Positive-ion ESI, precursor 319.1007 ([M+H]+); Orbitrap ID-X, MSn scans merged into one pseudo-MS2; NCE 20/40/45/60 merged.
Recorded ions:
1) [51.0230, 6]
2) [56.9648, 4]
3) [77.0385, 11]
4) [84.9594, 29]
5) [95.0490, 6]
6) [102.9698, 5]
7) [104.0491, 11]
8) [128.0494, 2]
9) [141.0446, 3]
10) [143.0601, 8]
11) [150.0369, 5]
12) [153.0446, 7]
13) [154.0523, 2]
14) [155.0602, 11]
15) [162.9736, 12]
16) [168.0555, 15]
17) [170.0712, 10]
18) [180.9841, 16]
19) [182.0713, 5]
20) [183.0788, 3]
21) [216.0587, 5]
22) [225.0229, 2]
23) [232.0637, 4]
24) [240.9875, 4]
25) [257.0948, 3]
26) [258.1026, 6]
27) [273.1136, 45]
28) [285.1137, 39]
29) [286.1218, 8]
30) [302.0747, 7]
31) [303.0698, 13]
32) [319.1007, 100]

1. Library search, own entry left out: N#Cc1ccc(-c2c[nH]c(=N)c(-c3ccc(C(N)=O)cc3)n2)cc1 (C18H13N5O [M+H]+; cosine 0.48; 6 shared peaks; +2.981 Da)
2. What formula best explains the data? C18H14N4S
3. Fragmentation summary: 303.0698 C17H11N4S+; 302.0747 C18H12N3S+; 273.1136 C17H13N4+; 216.0587 C11H10N3S+; 77.0385 C6H5+
4. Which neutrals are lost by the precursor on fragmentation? H3N (ammonia) to 302.0747
5. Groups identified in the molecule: aniline nitrogen; nitrile; thioether; benzene ring; pyrimidine
6. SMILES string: n1c(-c2ccccc2)nc(Nc2ccccc2)c(C#N)c1SC
